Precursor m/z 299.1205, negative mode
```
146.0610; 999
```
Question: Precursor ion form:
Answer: [M-H]-
Question: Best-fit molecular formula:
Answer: C17H17FN2O2
Question: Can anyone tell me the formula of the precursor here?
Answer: C17H16FN2O2-
Question: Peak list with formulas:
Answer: 146.0610 C9H8NO-
Question: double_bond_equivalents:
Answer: 10
Question: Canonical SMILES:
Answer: O=C(Cc1cccc(F)c1)NC1CCCc2[nH]c(=O)ccc21
Question: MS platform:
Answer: Bruker timsTOF Pro 2
Question: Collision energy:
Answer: 40 eV
Question: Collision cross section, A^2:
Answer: 181.7
